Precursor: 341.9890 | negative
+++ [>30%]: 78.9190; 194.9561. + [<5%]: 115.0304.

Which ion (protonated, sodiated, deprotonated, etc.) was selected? [M-H]-
Write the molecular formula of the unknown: C15H10BrN3O2
Label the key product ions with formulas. 78.9190 Br-
Top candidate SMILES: O=C(Nc1cc(Br)ccn1)c1cc(-c2ccccc2)no1
Which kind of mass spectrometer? Bruker timsTOF Pro 2
CE: 40 eV
CCS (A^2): 174.6
